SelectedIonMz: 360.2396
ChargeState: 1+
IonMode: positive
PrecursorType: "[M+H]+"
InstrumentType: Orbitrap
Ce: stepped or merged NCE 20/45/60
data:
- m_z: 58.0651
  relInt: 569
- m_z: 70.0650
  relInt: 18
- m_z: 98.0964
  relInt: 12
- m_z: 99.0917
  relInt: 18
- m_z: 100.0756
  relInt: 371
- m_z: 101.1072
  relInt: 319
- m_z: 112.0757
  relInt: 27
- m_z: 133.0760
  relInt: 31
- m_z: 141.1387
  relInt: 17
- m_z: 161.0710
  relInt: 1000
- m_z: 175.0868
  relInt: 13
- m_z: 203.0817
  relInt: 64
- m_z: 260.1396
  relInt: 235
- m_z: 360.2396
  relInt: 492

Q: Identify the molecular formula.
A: C19H29N5O2
Q: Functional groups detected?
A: amide; tertiary amine; nitrile; pyridine; piperazine
Q: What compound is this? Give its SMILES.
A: Cc1[nH]c(=O)c(C#N)c(C)c1CCC(=O)NCC(C)N1CCN(C)CC1
